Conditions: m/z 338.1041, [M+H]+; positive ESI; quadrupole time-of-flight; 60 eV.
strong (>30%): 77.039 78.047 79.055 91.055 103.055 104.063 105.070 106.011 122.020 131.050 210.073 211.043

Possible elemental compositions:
C20H11N5O (+1.4 ppm), C14H18F3NO3S (+2.6 ppm), C17H15N5OS (-8.6 ppm); 77 CHNOPSFCl formulas within 10 ppm
Which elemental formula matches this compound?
C14H18F3NO3S
Major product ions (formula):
106.011 C3H2F2NO+; 105.070 C8H9+; 104.063 C8H8+
Interpret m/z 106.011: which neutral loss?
C11H17FO2S
Double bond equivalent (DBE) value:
5
Give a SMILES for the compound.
CCc1ccc(C(=O)N(CC)CC(F)(F)F)cc1S(C)(=O)=O
